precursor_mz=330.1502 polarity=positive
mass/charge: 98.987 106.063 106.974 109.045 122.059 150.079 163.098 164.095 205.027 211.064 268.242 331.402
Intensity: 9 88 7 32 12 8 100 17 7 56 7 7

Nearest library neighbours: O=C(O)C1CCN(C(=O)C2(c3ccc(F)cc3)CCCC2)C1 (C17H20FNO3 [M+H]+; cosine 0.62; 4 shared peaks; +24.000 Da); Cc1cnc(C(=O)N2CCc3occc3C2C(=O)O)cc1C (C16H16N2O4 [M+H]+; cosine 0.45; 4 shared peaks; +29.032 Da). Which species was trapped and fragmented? [M+Na]+. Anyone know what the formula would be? C17H25NO2S. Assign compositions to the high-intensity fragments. 211.064 C8H14NNaO2S+; 163.098 C8H14NNaO+; 122.059 C7H8NO+; 106.063 C5H9NNa+; 98.987 C2H4NaOS+. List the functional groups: amide, benzene ring. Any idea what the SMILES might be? Cc1ccc(C)c(CS(=O)C(C)C(=O)NC2CCCC2)c1. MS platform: Bruker timsTOF Pro 2. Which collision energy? 40 eV. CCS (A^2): 263.8.
